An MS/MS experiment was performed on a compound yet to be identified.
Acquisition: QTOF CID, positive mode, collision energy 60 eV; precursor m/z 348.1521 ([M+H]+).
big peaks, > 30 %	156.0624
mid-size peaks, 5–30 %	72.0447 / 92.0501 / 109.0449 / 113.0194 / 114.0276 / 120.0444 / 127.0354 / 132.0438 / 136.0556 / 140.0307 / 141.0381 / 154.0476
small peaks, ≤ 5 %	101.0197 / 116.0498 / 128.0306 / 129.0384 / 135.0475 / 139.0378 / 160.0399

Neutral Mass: 347.1445
Precursor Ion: C18H20F2N3O2+
Fragments: 156.0624 C8H8F2N+, 141.0381 C7H5F2N+, 140.0307 C7H4F2N+, 120.0444 C7H6NO+, 109.0449 C7H6F+
Diagnostic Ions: 109.0449 = fluorobenzyl
Formula: C18H19F2N3O2
Rdbe: 10
Groups: amide, aniline nitrogen, benzene ring, aryl fluoride
Smiles: CN(C)C(=O)c1ccc(NC(=O)CN(C)c2ccc(F)c(F)c2)cc1
